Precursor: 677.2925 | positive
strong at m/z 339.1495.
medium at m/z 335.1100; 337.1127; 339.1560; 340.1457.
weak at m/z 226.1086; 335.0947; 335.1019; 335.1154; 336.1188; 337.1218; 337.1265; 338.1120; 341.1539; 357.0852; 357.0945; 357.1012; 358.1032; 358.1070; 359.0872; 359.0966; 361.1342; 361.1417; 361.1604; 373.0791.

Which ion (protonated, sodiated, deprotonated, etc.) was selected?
[2M+H]+
Monoisotopic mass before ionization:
338.1431
Give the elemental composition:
C20H19FN2O2
Instrument:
Bruker timsTOF Pro 2
Which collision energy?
20 eV
CCS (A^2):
255.8
